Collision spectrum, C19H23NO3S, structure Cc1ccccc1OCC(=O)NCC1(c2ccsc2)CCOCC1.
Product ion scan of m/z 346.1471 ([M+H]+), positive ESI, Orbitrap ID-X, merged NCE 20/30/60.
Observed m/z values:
high [over 30%] | 83.0487 [C5H7O+]	97.0101 [C5H5S+]	121.0643 [C8H9O+]	163.0574 [C10H11S+]	166.0861 [C9H12NO2+]	346.1464 [C19H24NO3S+]
mid [5 to 30%] | 55.0539 [C4H7+]	91.0537 [C7H7+]	93.0694 [C7H9+]	97.0645 [C6H9O+]	109.0643 [C7H9O+]	111.0259 [C6H7S+]	129.0693	135.0259 [C8H7S+]	137.0416 [C8H9S+]	149.0595 [C9H9O2+]	178.0861 [C10H12NO2+]	181.0682 [C10H13OS+]	232.1333 [C14H18NO2+]	262.1437 [C15H20NO3+]
